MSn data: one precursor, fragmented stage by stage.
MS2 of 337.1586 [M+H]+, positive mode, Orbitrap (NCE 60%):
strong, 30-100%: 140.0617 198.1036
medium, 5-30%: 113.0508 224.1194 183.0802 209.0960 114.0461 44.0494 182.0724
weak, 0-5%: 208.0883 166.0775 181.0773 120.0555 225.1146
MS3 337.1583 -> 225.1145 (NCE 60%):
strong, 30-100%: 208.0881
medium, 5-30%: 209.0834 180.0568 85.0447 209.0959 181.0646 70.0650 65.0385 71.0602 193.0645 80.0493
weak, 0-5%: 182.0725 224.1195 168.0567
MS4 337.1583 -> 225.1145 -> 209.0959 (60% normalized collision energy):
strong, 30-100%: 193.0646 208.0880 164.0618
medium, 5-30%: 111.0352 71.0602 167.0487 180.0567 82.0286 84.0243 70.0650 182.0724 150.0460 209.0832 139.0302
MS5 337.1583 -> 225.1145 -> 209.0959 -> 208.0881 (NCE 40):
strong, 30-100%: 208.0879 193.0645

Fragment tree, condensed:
C15H19F2N6O+ -(C5H5FN2)-> C10H14FN4O+ -(H2N)-> C10H12FN3O+ -(H)-> C10H11FN3O+
1. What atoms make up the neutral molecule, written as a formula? C15H18F2N6O
2. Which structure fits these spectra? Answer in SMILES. CC(C)c1nc(N2CCN(c3ncncc3F)CC2)[nH]c(=O)c1F
